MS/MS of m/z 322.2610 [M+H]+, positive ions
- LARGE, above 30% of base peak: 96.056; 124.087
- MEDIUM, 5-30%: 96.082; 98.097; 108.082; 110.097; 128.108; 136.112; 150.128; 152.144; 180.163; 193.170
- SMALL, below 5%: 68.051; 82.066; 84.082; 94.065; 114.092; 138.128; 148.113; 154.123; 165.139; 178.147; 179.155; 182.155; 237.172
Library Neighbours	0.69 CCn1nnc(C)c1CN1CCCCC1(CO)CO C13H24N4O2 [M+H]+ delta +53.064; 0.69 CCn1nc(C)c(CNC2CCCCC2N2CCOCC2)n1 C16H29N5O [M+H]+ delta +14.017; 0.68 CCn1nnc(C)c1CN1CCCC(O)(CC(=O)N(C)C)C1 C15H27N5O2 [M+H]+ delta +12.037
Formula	C17H31N5O
Smiles	CCn1nnc(C)c1CN1CCC(O)(CN2CCCCC2)CC1
Name	1-[(1-ethyl-4-methyl-1H-1,2,3-triazol-5-yl)methyl]-4-[(piperidin-1-yl)methyl]piperidin-4-ol
Instrument	Bruker timsTOF Pro 2
Collision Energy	40 eV
Ccs	187.2
